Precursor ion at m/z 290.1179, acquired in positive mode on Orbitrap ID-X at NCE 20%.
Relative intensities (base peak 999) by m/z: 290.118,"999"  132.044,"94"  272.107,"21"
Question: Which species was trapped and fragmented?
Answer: [M+H]+
Question: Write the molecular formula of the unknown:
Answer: C19H15NO2
Question: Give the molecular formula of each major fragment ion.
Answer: 132.044 C8H6NO+
Question: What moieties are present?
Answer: ketone; methoxy; benzene ring; pyridine
Question: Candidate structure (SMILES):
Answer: COc1ccc2cc(C(=O)C=Cc3cccnc3)ccc2c1
